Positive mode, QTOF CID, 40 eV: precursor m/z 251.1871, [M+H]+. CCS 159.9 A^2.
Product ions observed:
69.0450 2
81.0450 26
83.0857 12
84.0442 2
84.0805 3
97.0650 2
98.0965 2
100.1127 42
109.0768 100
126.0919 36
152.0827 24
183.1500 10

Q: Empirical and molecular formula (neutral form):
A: C13H22N4O
Q: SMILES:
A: C(=O)(NCCCn1cccn1)N1CCC(C)CC1
